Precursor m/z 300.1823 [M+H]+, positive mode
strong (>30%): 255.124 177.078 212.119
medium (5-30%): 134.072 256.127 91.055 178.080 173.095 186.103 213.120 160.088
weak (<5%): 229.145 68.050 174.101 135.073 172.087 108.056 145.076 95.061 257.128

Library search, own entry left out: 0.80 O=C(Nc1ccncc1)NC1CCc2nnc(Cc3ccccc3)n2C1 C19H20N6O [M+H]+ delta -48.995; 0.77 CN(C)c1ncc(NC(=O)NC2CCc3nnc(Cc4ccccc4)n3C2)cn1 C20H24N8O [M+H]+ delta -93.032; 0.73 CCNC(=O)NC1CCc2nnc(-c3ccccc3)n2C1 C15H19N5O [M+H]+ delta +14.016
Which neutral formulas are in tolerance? C16H21N5O (+1.4 ppm), C12H26FNO6 (+2.0 ppm), C13H22FN5O2 (-2.4 ppm), C11H21F4N5 (+5.7 ppm), C13H25N5OS (-9.9 ppm); 17 CHNOPSFCl formulas within 10 ppm
Molecular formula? C16H21N5O
Which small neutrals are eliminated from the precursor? C2H7N (dimethylamine or ethylamine) to 255.124
Which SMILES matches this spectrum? CCNC(=O)NC1CCc2nnc(Cc3ccccc3)n2C1
Instrument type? Bruker timsTOF Pro 2
CE: 40 eV
CCS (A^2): 171.5
